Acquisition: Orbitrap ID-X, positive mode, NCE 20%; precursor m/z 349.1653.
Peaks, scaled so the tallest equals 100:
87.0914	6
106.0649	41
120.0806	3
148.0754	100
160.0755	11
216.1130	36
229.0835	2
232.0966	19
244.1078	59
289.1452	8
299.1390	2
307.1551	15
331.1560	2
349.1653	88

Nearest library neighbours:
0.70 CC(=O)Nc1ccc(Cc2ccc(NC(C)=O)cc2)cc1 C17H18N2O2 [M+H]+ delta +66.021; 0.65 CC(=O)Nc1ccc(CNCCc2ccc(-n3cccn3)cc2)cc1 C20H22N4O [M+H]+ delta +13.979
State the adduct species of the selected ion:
[M+H]+
Candidate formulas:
C12H21F5N4O2 (-1.3 ppm), C20H20N4O2 (-1.7 ppm), C13H20N10S (-3.7 ppm); 30 CHNOPSFCl formulas within 5 ppm
Molecular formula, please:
C20H20N4O2
Can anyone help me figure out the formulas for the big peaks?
307.1551 C18H19N4O+, 244.1078 C13H14N3O2+, 216.1130 C12H14N3O+, 148.0754 C9H10NO+, 106.0649 C7H8N+
So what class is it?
Pyrrolidines / Phenylpyrrolidines
Please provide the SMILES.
CN(C)c1cccc(-c2nc(C3CC(=O)N(c4ccccc4)C3)no2)c1
Compound:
4-{5-[3-(dimethylamino)phenyl]-1,2,4-oxadiazol-3-yl}-1-phenylpyrrolidin-2-one
